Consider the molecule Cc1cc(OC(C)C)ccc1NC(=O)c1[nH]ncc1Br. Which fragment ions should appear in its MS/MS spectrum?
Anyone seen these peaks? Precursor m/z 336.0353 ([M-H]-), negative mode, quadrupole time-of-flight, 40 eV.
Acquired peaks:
#ProductMz  Relative intensity %  ion
78.918  80  Br-
116.922  14
117.930  49
144.941  100  C3H2BrN2-
170.048  29
171.928  57  C4HBrN2O-
214.062  22  C11H8N3O2-
292.980  58  C11H8BrN3O2-
Collision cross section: 177.7
